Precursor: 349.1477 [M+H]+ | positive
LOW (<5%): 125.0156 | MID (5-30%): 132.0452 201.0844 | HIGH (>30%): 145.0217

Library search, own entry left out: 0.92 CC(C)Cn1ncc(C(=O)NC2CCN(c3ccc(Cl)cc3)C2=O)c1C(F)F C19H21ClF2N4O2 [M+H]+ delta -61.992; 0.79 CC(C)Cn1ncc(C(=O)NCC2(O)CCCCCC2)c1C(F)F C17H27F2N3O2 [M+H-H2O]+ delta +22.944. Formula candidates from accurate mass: C17H18F2N4O2 (+1.8 ppm), C21H26Cl2 (-2.1 ppm), C19H25ClN2S (-6.5 ppm), C15H17F5N4 (+8.9 ppm), C15H26ClN2O3P (+10.0 ppm); 74 CHNOPSFCl formulas within 10 ppm. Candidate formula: C17H18F2N4O2. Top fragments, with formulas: 201.0844 C9H11F2N2O+; 145.0217 C5H3F2N2O+. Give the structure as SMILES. CC(C)Cn1ncc(C(=O)NCc2nc3ccccc3o2)c1C(F)F. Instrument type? Bruker timsTOF Pro 2. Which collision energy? 40 eV. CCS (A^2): 182.8.
